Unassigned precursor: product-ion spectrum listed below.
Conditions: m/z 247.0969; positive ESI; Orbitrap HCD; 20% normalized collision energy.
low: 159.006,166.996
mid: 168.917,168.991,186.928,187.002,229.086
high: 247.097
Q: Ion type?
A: [M+H]+
Q: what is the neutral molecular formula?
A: C14H14O4
Q: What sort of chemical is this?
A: Coumarins and derivatives / Pyranocoumarins
Q: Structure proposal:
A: c1cc(=O)oc2cc3c(cc12)CC(O)C(C)(C)O3
Q: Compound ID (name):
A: Decursinol
